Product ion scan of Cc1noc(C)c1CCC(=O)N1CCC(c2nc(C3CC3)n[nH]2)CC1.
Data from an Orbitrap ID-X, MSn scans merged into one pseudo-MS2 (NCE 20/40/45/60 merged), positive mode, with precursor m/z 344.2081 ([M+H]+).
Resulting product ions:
56.0494 (7) = C3H6N+
68.0494 (7) = C4H6N+
70.0647 (5) = C4H8N+
82.0650 (16) = C5H8N+
95.0603 (6)
110.0711 (12) = C5H8N3+
136.0868 (11) = C7H10N3+
152.1052 (6) = C7H12N4+
153.1132 (5) = C7H13N4+
165.1133 (10) = C8H13N4+
176.1182 (10) = C10H14N3+
177.1134 (6) = C9H13N4+
178.1217 (4)
179.1290 (5) = C9H15N4+
191.1290 (39) = C10H15N4+
193.1447 (100) = C10H17N4+
206.1173 (5) = C12H16NO2+
344.2079 (29) = C18H26N5O2+
